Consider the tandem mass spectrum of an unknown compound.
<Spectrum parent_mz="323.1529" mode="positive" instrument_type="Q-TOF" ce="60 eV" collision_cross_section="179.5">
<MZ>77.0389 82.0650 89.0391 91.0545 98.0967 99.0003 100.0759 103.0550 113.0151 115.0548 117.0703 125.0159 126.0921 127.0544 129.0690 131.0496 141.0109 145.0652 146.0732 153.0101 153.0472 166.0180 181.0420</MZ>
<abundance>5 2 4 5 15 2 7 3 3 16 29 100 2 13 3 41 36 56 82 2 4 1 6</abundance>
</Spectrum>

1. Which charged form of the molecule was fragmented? [M+H]+
2. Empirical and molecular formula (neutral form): C17H23ClN2O2
3. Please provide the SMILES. c12ccc(Cl)cc1OCCCC2NC(=O)C1CCCNC1C
